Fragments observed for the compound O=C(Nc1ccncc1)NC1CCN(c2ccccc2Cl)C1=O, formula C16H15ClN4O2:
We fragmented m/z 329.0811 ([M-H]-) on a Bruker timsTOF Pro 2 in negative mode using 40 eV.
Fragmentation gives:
Major [over 30%]: 93.0459 [C5H5N2-], 126.0118 [C6H5ClN-], 175.0376
Ion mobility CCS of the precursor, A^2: 188.0
